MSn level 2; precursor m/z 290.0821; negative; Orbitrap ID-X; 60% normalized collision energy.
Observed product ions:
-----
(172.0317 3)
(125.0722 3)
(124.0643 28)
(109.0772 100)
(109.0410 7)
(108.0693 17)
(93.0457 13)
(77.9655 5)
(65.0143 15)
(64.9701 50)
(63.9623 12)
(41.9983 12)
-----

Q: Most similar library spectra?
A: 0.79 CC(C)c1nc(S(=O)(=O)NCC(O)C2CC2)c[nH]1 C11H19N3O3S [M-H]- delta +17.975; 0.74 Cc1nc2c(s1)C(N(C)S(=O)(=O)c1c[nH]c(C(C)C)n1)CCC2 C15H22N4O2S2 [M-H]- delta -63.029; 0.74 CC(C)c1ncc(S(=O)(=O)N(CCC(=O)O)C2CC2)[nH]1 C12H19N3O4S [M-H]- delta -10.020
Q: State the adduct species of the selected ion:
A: [M-H]-
Q: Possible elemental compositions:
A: C10H14F5NO3 (0.0 ppm), C10H17N3O5S (+1.7 ppm), C13H14ClN5O (+2.4 ppm), C13H16F3NOS (-3.8 ppm), C12H19Cl2N3O (-3.9 ppm); 22 CHNOPSFCl formulas within 5 ppm
Q: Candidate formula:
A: C10H17N3O5S
Q: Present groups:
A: carboxylic acid; methoxy; sulfonamide; imidazole
Q: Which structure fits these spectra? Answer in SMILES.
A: COCC(NS(=O)(=O)c1cnc(C(C)C)[nH]1)C(=O)O
